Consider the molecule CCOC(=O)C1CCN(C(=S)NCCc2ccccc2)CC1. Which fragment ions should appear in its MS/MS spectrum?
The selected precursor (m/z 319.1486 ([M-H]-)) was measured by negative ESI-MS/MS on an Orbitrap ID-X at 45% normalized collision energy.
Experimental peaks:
162.0374 999
57.9751 957
110.0604 654
91.0547 498
156.1020 325
135.0262 231
43.0185 189
319.1471 182
128.0710 176
41.0027 119
